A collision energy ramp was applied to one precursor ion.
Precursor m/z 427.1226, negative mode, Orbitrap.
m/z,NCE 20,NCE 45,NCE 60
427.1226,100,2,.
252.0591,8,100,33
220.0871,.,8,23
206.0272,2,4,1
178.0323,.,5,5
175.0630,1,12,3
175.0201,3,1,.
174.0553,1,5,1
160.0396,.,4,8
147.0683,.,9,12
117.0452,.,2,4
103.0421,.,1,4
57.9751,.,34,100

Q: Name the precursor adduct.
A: [M-H]-
Q: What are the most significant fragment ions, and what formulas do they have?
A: 252.0591 C14H10N3S-; 220.0871 C14H10N3-
Q: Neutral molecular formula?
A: C24H20N4O2S
Q: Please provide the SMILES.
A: CC(=O)Nc1ccc(C(=O)CSc2nnc(-c3ccccc3)n2-c2ccccc2)cc1
